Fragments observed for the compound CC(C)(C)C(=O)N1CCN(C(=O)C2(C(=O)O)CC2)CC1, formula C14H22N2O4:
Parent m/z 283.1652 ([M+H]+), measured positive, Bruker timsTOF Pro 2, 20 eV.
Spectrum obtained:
mz,intensity,formula
87.092,6,C4H11N2+
113.024,4,C5H5O3+
136.076,21,C8H10NO+
152.070,6,C8H10NO2+
153.103,12,C8H13N2O+
155.118,4,C8H15N2O+
163.086,9,C9H11N2O+
181.097,100,C9H13N2O2+
199.108,55,C9H15N2O3+
283.165,13,C14H23N2O4+
Ion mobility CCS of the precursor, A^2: 163.0
